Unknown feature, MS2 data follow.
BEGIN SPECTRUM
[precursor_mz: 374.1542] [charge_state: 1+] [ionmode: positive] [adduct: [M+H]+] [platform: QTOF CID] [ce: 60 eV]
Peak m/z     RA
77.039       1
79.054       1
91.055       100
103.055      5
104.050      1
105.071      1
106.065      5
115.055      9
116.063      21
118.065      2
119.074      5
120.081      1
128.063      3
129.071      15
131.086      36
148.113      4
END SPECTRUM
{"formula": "C19H23N3O3S", "groups": "sulfonamide; urea; benzene ring", "smiles": "NS(=O)(=O)c1ccc(CCNC(=O)NC(c2ccccc2)C2CC2)cc1"}
